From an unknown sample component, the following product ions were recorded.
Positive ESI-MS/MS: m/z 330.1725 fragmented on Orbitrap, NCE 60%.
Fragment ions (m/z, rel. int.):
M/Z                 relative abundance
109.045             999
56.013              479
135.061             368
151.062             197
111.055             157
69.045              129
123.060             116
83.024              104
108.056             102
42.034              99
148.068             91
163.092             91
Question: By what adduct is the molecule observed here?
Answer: [M+H]+
Question: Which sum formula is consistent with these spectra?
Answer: C17H20FN5O
Question: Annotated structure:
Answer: O=C(NCC1(Cc2ccc(F)cc2)CC1)N1CCn2ncnc2C1
Question: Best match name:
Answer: N-({1-[(4-fluorophenyl)methyl]cyclopropyl}methyl)-5H,6H,7H,8H-[1,2,4]triazolo[1,5-a]pyrazine-7-carboxamide
